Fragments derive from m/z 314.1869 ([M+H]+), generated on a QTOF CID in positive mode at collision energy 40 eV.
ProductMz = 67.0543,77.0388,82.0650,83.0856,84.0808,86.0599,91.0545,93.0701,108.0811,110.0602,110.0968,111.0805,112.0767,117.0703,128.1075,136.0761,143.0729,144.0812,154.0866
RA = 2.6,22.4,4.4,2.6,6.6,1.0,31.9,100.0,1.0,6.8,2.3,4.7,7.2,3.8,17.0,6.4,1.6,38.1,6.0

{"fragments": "144.0812 C10H10N+; 128.1075 C7H14NO+; 112.0767 C6H10NO+; 110.0602 C6H8NO+; 93.0701 C7H9+; 91.0545 C7H7+; 84.0808 C5H10N+; 77.0388 C6H5+", "formula": "C18H23N3O2", "groups": "alcohol, urea, benzene ring, indole, piperidine, pyrrolidine", "smiles": "O=C(NCCc1ccc2[nH]ccc2c1)N1C2CCC1CC(O)C2"}
